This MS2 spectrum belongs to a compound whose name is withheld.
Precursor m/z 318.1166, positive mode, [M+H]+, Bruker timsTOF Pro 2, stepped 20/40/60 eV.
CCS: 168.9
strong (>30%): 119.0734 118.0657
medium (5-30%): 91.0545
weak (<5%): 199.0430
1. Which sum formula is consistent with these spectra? C17H19NO3S
2. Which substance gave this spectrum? 1-(4-ethoxy-3-methylbenzenesulfonyl)-2,3-dihydro-1H-indole
3. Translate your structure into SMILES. CCOc1ccc(S(=O)(=O)N2CCc3ccccc32)cc1C
